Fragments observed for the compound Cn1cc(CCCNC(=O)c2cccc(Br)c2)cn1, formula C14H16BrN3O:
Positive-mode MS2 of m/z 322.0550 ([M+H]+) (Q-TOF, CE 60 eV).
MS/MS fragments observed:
major, above 30% of base peak	154.950 [C6H4Br+]
moderate, 5-30%	76.032 [C6H4+], 95.061 [C5H7N2+], 182.945 [C7H4BrO+]
minor, below 5%	75.024 [C6H3+], 182.956
Collision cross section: 172.9
